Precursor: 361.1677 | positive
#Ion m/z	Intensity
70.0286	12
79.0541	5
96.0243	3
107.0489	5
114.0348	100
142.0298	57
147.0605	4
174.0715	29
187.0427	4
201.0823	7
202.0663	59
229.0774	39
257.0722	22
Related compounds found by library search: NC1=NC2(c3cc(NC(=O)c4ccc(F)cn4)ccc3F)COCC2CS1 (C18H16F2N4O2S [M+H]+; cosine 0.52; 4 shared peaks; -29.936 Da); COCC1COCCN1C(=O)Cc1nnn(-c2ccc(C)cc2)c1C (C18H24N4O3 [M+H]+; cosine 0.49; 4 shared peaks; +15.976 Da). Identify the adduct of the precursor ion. [M+NH4]+. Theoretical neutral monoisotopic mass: 343.1332. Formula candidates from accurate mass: C18H18FN3O3 (+1.9 ppm), C15H23Cl2N5 (+2.4 ppm), C17H23ClFNO3 (-3.4 ppm), C18H21N3O2S (-4.6 ppm); 30 CHNOPSFCl formulas within 5 ppm. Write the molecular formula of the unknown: C18H18FN3O3. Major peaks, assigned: 257.0722 C14H10FN2O2+, 229.0774 C13H10FN2O+, 201.0823 C12H10FN2+, 96.0243 C5H3FN+, 70.0286 C3H4NO+. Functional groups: amide, benzene ring, pyridine, morpholine, aryl fluoride. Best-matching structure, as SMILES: c1c(NC(=O)c2ccc(F)cn2)ccc(C)c1C(=O)N1CCOCC1. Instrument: Orbitrap ID-X. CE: NCE 60%.
